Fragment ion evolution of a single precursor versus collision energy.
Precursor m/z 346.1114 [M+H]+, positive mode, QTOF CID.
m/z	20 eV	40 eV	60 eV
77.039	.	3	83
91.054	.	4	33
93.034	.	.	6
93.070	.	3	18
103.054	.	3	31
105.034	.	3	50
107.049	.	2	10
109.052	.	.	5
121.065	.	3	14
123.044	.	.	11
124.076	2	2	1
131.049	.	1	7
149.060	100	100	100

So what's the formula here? C18H19NO4S
Propose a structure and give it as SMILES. COc1ccccc1NC(=O)CSCc1cccc2c1OCCO2
